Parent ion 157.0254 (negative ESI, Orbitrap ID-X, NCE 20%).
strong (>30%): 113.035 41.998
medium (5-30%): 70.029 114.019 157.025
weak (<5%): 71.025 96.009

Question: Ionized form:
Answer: [M-H]-
Question: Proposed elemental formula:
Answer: C5H6N2O4
Question: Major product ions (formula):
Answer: 114.019 C4H4NO3-, 113.035 C4H5N2O2-, 71.025 C2H3N2O-, 70.029 C3H4NO-, 41.998 CNO-
Question: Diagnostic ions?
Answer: 41.998 = cyanate
Question: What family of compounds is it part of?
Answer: Organic acids and derivatives > Carboxylic acids and derivatives > Amino acids, peptides, and analogues
Question: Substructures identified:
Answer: carboxylic acid; imide; urea
Question: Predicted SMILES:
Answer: O=C1CC(C(=O)O)NC(=O)N1
Question: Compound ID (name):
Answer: L-Dihydroorotic acid
Question: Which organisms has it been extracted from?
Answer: Homo sapiens, Escherichia coli
